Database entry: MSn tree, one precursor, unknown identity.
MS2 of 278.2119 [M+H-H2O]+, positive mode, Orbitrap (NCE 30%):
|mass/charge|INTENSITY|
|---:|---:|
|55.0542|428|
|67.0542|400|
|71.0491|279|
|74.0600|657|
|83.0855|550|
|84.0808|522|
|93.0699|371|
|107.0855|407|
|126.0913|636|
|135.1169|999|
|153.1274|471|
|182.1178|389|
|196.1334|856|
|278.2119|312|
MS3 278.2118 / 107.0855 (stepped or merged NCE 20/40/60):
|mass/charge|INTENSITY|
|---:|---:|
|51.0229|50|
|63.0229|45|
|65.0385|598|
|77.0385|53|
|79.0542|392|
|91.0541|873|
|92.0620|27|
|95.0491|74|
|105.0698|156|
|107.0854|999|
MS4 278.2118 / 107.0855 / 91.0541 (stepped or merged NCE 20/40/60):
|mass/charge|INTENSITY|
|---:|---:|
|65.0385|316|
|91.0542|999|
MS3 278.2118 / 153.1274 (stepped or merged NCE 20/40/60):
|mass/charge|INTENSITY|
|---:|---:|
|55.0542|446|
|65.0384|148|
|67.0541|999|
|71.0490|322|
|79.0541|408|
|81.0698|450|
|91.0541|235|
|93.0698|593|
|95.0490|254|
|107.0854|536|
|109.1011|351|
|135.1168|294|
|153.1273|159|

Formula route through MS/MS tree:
C17H28NO2+, minus C9H17NO2 gives C8H11+, minus CH4 gives C7H7+
C17H28NO2+, minus C7H11NO gives C10H17O+
- what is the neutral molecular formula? C17H29NO3
- What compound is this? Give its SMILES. CC(O)(CC(=O)NC1CCOC2(CCCCC2)C1)C1CC1
